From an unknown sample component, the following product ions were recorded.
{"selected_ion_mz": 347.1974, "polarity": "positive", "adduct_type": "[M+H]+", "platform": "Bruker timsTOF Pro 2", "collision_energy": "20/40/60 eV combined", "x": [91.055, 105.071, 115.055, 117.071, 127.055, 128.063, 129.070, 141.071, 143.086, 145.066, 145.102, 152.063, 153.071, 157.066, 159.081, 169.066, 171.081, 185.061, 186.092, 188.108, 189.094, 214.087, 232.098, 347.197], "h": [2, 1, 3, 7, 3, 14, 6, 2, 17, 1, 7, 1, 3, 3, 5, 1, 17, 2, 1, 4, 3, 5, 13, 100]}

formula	C19H26N2O4
smiles	CCC1(CNC(=O)N2CCC(c3ccccc3C(=O)O)CC2)COC1
name	2-(1-{[(3-ethyloxetan-3-yl)methyl]carbamoyl}piperidin-4-yl)benzoic acid
